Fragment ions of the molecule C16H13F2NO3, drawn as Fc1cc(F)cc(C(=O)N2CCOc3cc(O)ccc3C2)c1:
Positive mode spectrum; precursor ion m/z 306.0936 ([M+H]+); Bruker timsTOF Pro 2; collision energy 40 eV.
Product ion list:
mass/charge	Height %	label
113.020	22	C6H3F2+
121.065	4
123.045	7
140.031	5	C7H4F2N+
141.015	100	C7H3F2O+
184.057	32	C9H8F2NO+
Ion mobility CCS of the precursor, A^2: 165.6
